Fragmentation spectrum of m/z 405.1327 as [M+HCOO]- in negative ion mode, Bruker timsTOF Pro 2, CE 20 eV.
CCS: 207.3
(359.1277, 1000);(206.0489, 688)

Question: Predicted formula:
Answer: C18H21ClN4O2
Question: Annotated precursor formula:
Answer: C19H22ClN4O4-
Question: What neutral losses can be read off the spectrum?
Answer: CH2O2 (formic acid from the adduct) to 359.1277
Question: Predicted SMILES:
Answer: Cc1cc(NC(=O)NC23CC2COC3(C)C)nn1-c1cccc(Cl)c1
